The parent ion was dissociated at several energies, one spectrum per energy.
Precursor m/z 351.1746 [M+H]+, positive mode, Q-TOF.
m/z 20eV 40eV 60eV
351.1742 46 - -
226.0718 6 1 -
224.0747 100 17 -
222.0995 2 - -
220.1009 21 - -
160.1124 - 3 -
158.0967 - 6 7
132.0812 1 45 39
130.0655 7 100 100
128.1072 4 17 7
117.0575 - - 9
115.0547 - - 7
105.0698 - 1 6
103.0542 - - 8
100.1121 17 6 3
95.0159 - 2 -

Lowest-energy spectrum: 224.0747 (C11H14NO2S+) on top. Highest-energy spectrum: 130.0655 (C9H8N+) on top.
Propose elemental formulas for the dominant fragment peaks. 224.0747 C11H14NO2S+; 132.0812 C9H10N+; 130.0655 C9H8N+; 128.1072 C7H14NO+; 100.1121 C6H14N+. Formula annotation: C18H26N2O3S. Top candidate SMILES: CCS(=O)(=O)N1Cc2ccccc2CC1C(=O)N1CCCC(C)C1.
